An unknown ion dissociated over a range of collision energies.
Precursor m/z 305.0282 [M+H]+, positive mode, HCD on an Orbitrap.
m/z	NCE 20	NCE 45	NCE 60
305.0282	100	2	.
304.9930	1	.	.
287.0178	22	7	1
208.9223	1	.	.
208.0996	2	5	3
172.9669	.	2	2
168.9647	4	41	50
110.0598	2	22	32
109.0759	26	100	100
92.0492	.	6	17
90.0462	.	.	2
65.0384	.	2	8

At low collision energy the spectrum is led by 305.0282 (C14H14BrN2O+); at high energy, 109.0759 (C6H9N2+) takes over.
Formula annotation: C14H13BrN2O
Can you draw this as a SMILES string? Cc1cccc(NC(=O)Cc2ccc(Br)cc2)n1
